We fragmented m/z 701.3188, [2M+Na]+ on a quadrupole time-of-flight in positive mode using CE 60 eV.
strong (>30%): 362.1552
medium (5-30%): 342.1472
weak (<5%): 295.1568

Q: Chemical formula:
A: C18H23F2NO3
